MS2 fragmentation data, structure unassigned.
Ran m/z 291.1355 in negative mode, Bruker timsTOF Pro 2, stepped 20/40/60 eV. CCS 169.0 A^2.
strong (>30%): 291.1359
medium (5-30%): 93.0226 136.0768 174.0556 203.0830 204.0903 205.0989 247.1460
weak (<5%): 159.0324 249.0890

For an [M-H]- ion, the uncharged species has mass 291.1355 + 1.0073 = 292.1428 Da.
The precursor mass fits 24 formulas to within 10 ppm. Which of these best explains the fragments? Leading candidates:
C15H20N2O4 +1.6 ppm, 77%
C10H21ClN6O2 +4.5 ppm, 44%
C9H21N6O3P +5.1 ppm, 44%
C13H17FN6O -6.9 ppm, 31%
C8H17FN8O3 +6.9 ppm, 64%
Fragment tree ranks C15H20N2O4 first (+1.6 ppm, RDBE 7).
Fragment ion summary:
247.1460 C14H19N2O2-, loss of carbon dioxide (CO2)
205.0989 C11H13N2O2-, loss of C4H6O2
204.0903 C11H12N2O2-, loss of C4H7O2
203.0830 C11H11N2O2-, loss of C4H8O2
174.0556 C10H8NO2-, loss of C5H11NO2
136.0768 C8H10NO-, loss of C7H9NO3
93.0226 C5H3NO-, loss of C10H16NO3
Annotation: CC(C)Oc1cncc(C(=O)N2CCC(C(=O)O)CC2)c1, C15H20N2O4
